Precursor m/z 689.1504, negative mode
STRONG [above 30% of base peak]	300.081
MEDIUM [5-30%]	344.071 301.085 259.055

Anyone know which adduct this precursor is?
[2M-H]-
State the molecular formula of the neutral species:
C16H15N3O4S
Which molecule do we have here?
2-{[(1-methyl-2-oxo-1,2,3,4-tetrahydroquinolin-6-yl)formamido]methyl}-1,3-thiazole-4-carboxylic acid
Give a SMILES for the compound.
N1(C)C(=O)CCc2cc(C(=O)NCc3nc(C(=O)O)cs3)ccc21
Instrument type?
Bruker timsTOF Pro 2
CE:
40 eV
Collision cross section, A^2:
251.6
